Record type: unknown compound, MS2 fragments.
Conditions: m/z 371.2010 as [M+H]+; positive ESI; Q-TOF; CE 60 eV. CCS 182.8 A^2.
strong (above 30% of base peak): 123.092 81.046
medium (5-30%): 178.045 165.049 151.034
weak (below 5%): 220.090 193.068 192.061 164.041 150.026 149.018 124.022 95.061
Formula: C19H26N6S
Name: 1-{5-methylthieno[2,3-d]pyrimidin-4-yl}-4-[(1-propyl-1H-pyrazol-4-yl)methyl]-1,4-diazepane
Smiles: CCCn1cc(CN2CCCN(c3ncnc4scc(C)c34)CC2)cn1
